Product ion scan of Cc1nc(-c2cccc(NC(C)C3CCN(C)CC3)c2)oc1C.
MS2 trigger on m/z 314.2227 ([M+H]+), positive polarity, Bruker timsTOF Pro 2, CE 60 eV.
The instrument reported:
peak_mz | 70.0658 | 82.0655 | 83.0863 | 92.0502 | 96.0810 | 98.0973 | 126.1281 | 145.0764
Abund | 18 | 7 | 2 | 5 | 6 | 3 | 100 | 4
label | C4H8N+ | C5H8N+ | C6H11+ | C6H6N+ | C6H10N+ | C6H12N+ | C8H16N+ | C9H9N2+
CCS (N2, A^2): 177.8
